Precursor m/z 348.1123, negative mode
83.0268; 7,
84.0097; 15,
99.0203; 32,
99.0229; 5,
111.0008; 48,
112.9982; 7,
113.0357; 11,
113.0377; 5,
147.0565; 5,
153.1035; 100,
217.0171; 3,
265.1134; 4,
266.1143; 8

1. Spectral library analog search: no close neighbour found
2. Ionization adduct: [M-H]-
3. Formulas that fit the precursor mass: C17H20ClN3O3 (+0.7 ppm), C14H24Cl2F3NO (+2.5 ppm), C10H16F5N5O3 (+6.4 ppm), C13H26Cl2FNO4 (-7.8 ppm); 80 CHNOPSFCl formulas within 10 ppm
4. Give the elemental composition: C17H20ClN3O3
5. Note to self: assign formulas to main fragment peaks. 265.1134 C14H18ClN2O-; 153.1035 C8H13N2O-; 113.0357 C4H5N2O2-; 111.0008 C6H4Cl-; 99.0229 C8H3-; 99.0203 C3H3N2O2-; 84.0097 C3H2NO2-; 83.0268 C3H3N2O-
6. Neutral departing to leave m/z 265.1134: C3HNO2
7. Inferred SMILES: O=C(CN1C(=O)CNC1=O)NC1(c2ccc(Cl)cc2)CCCCC1
8. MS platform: Bruker timsTOF Pro 2
9. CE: 60 eV
10. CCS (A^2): 182.2
